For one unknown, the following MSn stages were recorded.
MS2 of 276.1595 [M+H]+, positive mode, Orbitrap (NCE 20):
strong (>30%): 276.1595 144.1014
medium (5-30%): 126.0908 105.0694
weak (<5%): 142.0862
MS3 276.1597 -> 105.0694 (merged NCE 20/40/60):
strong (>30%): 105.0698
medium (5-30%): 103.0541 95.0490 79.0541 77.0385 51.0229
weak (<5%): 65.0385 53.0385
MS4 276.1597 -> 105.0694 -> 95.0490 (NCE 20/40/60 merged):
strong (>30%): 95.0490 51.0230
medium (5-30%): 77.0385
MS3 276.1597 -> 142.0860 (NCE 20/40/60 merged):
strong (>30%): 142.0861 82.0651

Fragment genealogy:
C16H22NO3+ -(C8H13NO3)-> C8H9+
C16H22NO3+ -(C9H10O)-> C7H12NO2+
What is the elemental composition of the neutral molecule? C16H21NO3
Top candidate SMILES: Cc1ccccc1CC(=O)N1CCC(CC(=O)O)CC1
